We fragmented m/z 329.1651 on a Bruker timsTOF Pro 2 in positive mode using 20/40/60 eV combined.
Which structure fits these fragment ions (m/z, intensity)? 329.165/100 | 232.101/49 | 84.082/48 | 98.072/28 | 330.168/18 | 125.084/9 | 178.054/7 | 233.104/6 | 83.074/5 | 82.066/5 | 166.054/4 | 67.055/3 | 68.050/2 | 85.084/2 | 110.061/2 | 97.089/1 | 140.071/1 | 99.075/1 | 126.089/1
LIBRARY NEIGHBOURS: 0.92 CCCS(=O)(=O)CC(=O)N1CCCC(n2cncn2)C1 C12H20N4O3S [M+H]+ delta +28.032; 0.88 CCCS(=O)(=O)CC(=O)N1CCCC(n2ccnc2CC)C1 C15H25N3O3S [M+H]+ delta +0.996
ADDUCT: [M+H]+
CANDIDATE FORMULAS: C19H21FN2O2 (-2.7 ppm), C14H24N4O3S (+2.8 ppm), C20H25O2P (-4.2 ppm), C13H23F3N2O4 (-9.7 ppm); 41 CHNOPSFCl formulas within 10 ppm
FORMULA: C14H24N4O3S
DIAGNOSTIC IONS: 84.082 = tetrahydropyridinium (piperidine type)
RDBE: 5
SMILES: CCCS(=O)(=O)CC(=O)N1CCCC(n2nc(C)nc2C)C1
